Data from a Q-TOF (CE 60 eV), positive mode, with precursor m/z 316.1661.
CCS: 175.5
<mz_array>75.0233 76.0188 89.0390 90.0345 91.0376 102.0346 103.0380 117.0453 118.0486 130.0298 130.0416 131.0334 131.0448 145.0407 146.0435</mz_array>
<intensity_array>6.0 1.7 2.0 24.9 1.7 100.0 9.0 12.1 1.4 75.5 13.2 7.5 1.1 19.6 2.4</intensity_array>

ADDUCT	[M+H]+
FORMULA	C17H21N3O3
SMILES	CCn1nc(C(=O)N2CCC(OC)CC2)c2ccccc2c1=O
NAME	2-ethyl-4-(4-methoxypiperidine-1-carbonyl)-1,2-dihydrophthalazin-1-one
